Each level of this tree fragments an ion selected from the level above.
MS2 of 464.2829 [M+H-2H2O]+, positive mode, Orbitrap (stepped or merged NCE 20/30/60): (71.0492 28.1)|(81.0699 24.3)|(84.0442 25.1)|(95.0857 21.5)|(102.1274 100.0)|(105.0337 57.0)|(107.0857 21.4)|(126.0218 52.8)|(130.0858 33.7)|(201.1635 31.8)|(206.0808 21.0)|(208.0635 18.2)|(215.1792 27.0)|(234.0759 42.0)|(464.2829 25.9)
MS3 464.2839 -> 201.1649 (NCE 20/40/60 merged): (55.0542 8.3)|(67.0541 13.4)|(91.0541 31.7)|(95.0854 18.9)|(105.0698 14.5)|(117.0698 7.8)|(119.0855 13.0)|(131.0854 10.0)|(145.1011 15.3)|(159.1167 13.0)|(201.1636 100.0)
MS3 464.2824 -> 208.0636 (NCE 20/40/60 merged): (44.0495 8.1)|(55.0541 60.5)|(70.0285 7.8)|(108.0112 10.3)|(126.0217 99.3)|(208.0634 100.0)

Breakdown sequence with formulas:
C26H42NO4S+ -(C11H21NO4S)-> C15H21+
C26H42NO4S+ -(C19H28)-> C7H14NO4S+
Formula: C26H45NO6S
Class: Lipids and lipid-like molecules > Steroids and steroid derivatives > Bile acids, alcohols and derivatives
Np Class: Terpenoids > Steroids > Cholane steroids
Smiles: C1(C(C)CCC(=O)NCCS(=O)(=O)O)CCC2C3C(O)CC4CC(O)CCC4(C)C3CCC12C
Main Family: Hominidae
